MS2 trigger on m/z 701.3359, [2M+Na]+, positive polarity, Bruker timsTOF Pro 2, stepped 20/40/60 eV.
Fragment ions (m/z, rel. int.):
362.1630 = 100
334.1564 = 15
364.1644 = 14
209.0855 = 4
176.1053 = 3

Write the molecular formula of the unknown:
C15H25N5O2S
Assigned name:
N-cyclohexyl-2-{[1-(oxan-4-yl)-1H-1,2,3,4-tetrazol-5-yl]sulfanyl}propanamide
Annotated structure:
CC(Sc1nnnn1C1CCOCC1)C(=O)NC1CCCCC1
